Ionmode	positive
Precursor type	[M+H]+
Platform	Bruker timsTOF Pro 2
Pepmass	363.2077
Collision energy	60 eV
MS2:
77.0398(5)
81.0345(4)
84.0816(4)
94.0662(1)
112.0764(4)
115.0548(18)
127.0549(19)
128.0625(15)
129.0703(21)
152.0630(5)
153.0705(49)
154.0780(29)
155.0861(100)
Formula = C23H26N2O2
Smiles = CC(c1cccc2ccccc12)N1CCC(C(=O)NCc2ccco2)CC1
Name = N-[(furan-2-yl)methyl]-1-[1-(naphthalen-1-yl)ethyl]piperidine-4-carboxamide
